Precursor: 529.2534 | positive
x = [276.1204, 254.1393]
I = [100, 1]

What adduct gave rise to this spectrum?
[2M+Na]+
If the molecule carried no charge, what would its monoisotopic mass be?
253.1314
Which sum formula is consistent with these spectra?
C13H19NO4
Deduce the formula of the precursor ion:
C26H38N2NaO8+
Assign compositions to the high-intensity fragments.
276.1204 C13H19NNaO4+
MS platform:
Bruker timsTOF Pro 2
Collision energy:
20 eV
Collision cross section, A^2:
213.7
